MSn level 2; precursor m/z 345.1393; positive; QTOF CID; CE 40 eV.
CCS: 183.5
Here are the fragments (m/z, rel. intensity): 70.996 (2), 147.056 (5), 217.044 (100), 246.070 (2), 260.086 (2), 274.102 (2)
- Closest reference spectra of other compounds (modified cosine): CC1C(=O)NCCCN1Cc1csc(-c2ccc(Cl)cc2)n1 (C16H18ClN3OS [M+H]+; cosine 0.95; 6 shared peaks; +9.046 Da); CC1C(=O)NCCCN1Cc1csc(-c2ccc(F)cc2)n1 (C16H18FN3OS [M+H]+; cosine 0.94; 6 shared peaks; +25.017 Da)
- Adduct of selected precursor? [M+H]+
- Possible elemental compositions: C10H20N10S2 (+1.9 ppm), C17H20N4O2S (+3.9 ppm), C12H21ClN8S (+6.3 ppm), C19H21ClN2O2 (+8.3 ppm), C12H25ClN2O7 (-8.7 ppm); 69 CHNOPSFCl formulas within 10 ppm
- Best-fit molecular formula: C17H20N4O2S
- Please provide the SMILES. CC1C(=O)NCCCN1Cc1csc(-c2ccc(C(N)=O)cc2)n1
- Identify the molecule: 4-{4-[(2-methyl-3-oxo-1,4-diazepan-1-yl)methyl]-1,3-thiazol-2-yl}benzamide
